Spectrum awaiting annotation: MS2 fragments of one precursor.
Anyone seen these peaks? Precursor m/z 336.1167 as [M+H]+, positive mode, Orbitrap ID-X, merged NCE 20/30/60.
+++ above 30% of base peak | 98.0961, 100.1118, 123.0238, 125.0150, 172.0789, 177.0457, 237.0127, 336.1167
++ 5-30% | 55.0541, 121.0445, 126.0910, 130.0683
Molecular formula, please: C16H18FN3O2S
SMILES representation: CC1CCCCN1C(=O)CSc1nnc(-c2ccc(F)cc2)o1
